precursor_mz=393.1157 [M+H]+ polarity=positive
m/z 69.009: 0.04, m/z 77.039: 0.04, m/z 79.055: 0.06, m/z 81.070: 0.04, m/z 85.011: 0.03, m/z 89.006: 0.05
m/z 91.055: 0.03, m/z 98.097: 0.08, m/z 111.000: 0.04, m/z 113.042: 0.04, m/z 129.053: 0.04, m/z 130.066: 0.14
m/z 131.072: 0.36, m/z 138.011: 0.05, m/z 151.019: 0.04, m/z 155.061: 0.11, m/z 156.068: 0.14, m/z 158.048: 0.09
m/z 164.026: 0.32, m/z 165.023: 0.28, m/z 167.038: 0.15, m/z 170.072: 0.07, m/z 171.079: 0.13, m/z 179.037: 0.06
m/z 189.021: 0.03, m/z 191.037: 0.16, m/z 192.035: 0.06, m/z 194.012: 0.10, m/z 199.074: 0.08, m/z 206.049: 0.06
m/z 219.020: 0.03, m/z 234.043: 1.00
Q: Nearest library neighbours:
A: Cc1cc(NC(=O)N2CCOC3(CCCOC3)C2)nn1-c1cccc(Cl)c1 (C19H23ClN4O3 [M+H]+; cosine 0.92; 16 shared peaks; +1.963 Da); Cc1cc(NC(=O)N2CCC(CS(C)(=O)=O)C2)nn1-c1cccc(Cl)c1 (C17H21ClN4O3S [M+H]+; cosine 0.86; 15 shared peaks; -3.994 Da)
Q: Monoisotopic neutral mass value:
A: 392.1074
Q: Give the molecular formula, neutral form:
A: C18H21ClN4O2S
Q: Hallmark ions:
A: 77.039 = phenyl
Q: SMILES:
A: Cc1cc(NC(=O)N2CCC3CCC(C2)S3=O)nn1-c1cccc(Cl)c1
Q: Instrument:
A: Bruker timsTOF Pro 2
Q: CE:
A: 60 eV
Q: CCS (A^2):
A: 200.3
